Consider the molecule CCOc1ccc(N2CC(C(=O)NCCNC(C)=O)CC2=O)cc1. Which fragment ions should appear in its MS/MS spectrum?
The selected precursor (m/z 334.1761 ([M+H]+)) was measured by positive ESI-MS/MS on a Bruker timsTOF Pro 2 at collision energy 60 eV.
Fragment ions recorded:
• 77.039 : 5 (C6H5+)
• 93.034 : 4 (C6H5O+)
• 94.042 : 25
• 95.049 : 5 (C6H7O+)
• 107.037 : 3 (C6H5NO+)
• 122.061 : 100 (C7H8NO+)
• 135.032 : 10 (C7H5NO2+)
• 150.092 : 28 (C9H12NO+)
